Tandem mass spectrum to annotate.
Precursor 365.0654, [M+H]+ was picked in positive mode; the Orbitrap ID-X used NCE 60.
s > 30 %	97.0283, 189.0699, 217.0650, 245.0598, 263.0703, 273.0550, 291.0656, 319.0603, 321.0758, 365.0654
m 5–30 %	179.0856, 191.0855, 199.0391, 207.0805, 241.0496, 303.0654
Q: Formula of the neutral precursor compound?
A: C20H12O7
Q: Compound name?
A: Gallein
Q: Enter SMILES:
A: c1cc2c(c(O)c1O)Oc1c(ccc(O)c1O)C21OC(=O)c2ccccc21
